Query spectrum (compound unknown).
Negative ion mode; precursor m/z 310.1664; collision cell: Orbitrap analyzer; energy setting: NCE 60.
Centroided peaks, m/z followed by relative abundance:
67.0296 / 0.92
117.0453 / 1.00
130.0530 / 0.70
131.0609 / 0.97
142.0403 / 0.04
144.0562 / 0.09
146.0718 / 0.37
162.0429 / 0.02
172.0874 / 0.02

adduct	[M-H]-
neutral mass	311.1746
precursor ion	C17H20N5O-
fragments	131.0609 C8H7N2-, 117.0453 C7H5N2-, 67.0296 C3H3N2-
formula	C17H21N5O
rdbe	10
groups	alcohol; secondary amine; benzene ring; pyrazole
smiles	OC1CC(Cn2cccn2)CC1NCc1cccc2cn[nH]c12
name	rac-(1R,2R)-2-{[(1H-indazol-7-yl)methyl]amino}-4-[(1H-pyrazol-1-yl)methyl]cyclopentan-1-ol
